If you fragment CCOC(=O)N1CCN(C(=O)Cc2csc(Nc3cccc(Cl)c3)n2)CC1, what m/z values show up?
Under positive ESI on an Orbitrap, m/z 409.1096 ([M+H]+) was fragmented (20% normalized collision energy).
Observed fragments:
409.109 100
251.004 35
159.113 8
223.009 7
